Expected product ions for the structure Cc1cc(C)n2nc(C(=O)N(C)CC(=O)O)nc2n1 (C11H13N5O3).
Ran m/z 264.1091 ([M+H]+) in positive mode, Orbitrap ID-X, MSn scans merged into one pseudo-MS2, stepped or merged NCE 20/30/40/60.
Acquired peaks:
Peak m/z	RelativeIntensity	annotation
264.1089	53	C11H14N5O3+
218.1037	48	C10H12N5O+
193.0720	100
125.0709	22
120.0556	8
111.0552	5
107.0603	6
80.0494	4
68.0242	4
67.0290	12
66.0338	17
54.0338	4	C3H4N+
